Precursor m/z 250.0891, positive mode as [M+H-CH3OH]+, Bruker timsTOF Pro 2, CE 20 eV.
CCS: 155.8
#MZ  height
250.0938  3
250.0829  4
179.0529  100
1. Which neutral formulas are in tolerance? C9H20ClN5OS (+1.2 ppm), C14H19NO3S (-1.9 ppm), C11H18ClF2N3O (-9.3 ppm); 21 CHNOPSFCl formulas within 10 ppm
2. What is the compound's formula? C14H19NO3S
3. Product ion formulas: 179.0529 C10H11OS+
4. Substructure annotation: ester; amide; methoxy; thiophene
5. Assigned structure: COC(=O)CCNC(=O)c1csc2c1CCC(C)C2
